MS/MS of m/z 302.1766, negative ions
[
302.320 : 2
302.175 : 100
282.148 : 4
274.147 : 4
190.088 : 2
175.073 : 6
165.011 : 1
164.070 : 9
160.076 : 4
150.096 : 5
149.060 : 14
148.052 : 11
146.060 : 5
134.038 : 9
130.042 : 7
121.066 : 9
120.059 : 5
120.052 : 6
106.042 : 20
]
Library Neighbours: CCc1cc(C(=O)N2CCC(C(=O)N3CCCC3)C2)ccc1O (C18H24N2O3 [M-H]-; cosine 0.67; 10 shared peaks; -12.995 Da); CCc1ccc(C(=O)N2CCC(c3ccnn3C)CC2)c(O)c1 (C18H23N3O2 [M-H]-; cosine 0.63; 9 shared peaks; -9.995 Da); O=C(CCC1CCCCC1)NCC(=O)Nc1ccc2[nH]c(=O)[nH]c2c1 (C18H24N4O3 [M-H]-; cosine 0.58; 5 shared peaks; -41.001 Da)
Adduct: [M-H]-
Neutral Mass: 303.1834
Formula: C18H25NO3
Fragments: 164.070 C9H10NO2-, 149.060 C9H9O2-, 148.052 C9H8O2-, 121.066 C8H9O-, 106.042 C7H6O-
Rdbe: 7
Smiles: CCc1ccc(C(=O)N2CCC(C3CCOCC3)C2)c(O)c1
Name: 5-ethyl-2-[3-(oxan-4-yl)pyrrolidine-1-carbonyl]phenol
Instrument: Bruker timsTOF Pro 2
Collision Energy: 40 eV
Ccs: 251.9
